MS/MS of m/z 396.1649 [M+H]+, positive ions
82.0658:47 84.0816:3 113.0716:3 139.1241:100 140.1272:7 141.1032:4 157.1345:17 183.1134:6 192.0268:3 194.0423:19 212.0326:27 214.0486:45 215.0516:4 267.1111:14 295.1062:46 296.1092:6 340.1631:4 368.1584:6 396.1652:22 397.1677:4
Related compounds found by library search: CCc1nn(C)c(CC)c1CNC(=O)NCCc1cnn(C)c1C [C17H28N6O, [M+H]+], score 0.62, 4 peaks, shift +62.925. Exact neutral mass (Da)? 395.1569. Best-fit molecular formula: C18H20F3N5O2. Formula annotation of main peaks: 157.1345 C8H17N2O+; 139.1241 C8H15N2+; 82.0658 C5H8N+. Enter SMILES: CC(=O)N(C)C1CCN(C(=O)c2cn(-c3ccccc3C(F)(F)F)nn2)CC1. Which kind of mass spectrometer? Bruker timsTOF Pro 2. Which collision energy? 20 eV. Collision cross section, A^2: 186.5.
